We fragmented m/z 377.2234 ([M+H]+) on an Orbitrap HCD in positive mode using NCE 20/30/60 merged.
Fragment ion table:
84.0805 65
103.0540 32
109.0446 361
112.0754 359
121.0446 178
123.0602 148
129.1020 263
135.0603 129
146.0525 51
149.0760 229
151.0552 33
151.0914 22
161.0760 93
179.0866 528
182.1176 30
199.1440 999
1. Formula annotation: C21H29FN2O3
2. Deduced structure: c1cc(F)ccc1C1(NC(=O)C2CCN(C(=O)C(C)C)CC2)CCOCC1
